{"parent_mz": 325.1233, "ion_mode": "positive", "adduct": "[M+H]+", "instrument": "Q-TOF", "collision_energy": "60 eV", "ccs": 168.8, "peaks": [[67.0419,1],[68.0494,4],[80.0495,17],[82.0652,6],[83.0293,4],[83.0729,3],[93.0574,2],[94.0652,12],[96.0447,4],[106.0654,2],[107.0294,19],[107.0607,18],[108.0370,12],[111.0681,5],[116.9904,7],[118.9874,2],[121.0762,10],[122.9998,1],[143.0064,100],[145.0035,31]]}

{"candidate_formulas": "C15H18ClFN4O (+2.2 ppm), C17H18F2O4 (-4.0 ppm), C20H20O2S (-7.3 ppm), C10H21ClN6O2S (+7.7 ppm); 57 CHNOPSFCl formulas within 10 ppm", "formula": "C15H18ClFN4O", "fragments": "143.0064 C7H5ClF+, 107.0607 C6H7N2+, 107.0294 C7H4F+, 94.0652 C6H8N+, 80.0495 C5H6N+", "name": "4-[(3S,4S)-1-[(2-chloro-6-fluorophenyl)methyl]-4-methoxypyrrolidin-3-yl]-1-methyl-1H-1,2,3-triazole", "smiles": "COC1CN(Cc2c(F)cccc2Cl)CC1c1cn(C)nn1"}
